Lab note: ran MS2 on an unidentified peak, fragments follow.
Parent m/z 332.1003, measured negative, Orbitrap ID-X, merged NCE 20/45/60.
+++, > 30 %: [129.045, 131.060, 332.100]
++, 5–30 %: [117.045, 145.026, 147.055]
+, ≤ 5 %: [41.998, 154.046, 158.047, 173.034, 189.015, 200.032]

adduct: [M-H]-
formula: C17H14F3N3O
name: 2-{1H-PYRROLO[2,3-B]PYRIDIN-3-YL}-N-{[4-(TRIFLUOROMETHYL)PHENYL]METHYL}ACETAMIDE
smiles: c1(CNC(=O)Cc2c[nH]c3ncccc23)ccc(C(F)(F)F)cc1
